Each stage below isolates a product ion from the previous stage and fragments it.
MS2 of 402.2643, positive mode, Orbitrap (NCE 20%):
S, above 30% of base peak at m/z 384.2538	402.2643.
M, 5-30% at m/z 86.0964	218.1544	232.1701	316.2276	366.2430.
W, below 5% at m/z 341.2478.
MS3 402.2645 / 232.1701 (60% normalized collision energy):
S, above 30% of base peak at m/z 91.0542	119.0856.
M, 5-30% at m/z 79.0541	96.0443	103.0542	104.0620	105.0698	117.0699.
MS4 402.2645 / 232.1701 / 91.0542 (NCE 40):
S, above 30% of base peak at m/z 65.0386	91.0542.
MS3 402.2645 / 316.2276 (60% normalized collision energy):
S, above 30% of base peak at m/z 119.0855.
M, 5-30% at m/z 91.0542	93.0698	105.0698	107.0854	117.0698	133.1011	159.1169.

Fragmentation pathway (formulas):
C24H36NO4+, minus C4H6O2 gives C20H30NO2+
adduct	[M+H]+
formula	C24H35NO4
class	Isoindoles and derivatives / Isoindolines
smiles	CC1=CC2C=C(C)C(C)C3C(CC(C)C)NC(=O)C23OC(=O)C=CCC(O)CC1
